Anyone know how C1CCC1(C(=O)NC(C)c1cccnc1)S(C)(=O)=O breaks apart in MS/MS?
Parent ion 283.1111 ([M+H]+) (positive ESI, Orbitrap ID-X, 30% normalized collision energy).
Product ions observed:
71.0489,37
106.0648,999
121.0757,81
161.0832,65
178.0531,36
203.1177,32
283.1113,146
